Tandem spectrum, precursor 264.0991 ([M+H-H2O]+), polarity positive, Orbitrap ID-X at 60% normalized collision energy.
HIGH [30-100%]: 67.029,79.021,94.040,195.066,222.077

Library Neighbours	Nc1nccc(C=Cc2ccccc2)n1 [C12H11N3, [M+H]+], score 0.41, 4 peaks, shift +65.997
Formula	C13H11N7O
Smiles	Nc1nccnc1C(=O)Nc1ccccc1-c1ncn[nH]1
